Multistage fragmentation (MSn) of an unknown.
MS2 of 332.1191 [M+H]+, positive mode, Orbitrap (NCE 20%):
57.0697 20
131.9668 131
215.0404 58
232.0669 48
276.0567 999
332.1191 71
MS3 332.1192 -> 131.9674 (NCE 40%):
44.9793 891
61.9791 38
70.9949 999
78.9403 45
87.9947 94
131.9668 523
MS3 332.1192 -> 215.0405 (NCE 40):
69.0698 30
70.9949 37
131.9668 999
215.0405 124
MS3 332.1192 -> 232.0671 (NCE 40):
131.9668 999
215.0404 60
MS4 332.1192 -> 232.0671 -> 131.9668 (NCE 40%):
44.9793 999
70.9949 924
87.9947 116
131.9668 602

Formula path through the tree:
C14H23ClN3O2S+ -(C10H20N2O2)-> C4H3ClNS+
C14H23ClN3O2S+ -(C5H11NO2)-> C9H12ClN2S+
C14H23ClN3O2S+ -(C5H8O2)-> C9H15ClN3S+ -(C5H12N2)-> C4H3ClNS+
Give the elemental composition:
C14H22ClN3O2S
Structure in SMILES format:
CC(C)(C)OC(=O)NC1CCN(Cc2cnc(Cl)s2)CC1
